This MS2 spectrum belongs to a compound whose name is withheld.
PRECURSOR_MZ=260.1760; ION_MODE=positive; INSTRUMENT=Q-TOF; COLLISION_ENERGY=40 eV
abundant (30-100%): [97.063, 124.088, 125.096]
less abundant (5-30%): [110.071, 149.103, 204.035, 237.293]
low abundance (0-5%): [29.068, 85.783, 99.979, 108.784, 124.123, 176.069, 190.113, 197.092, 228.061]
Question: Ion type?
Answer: [M+H]+
Question: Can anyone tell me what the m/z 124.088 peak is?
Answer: C6H10N3+
Question: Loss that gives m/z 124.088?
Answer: C9H12O
Question: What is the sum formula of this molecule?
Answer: C15H21N3O
Question: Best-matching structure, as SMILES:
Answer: n1nc(COc2cc(C)ccc2CC)n(CC)c1C
